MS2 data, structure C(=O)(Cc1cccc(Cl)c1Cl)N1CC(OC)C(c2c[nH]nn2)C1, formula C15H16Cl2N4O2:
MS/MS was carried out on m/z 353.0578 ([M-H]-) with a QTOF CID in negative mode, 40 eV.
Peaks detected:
+++ [30-100%]: 167.0939 | ++ [5-30%]: 108.0561; 135.0672
Ion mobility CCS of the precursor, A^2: 189.1
